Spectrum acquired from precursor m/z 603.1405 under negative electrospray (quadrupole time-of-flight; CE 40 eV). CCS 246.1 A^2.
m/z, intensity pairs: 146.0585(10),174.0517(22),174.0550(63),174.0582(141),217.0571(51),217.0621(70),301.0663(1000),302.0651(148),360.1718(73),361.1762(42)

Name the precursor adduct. [2M-H]-. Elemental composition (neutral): C15H14N2O3S. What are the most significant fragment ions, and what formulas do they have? 217.0621 C11H9N2O3-. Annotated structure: CC(NC(=O)c1cccs1)c1ccc2c(c1)NC(=O)CO2. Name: N-[1-(3-oxo-3,4-dihydro-2H-1,4-benzoxazin-6-yl)ethyl]thiophene-2-carboxamide.
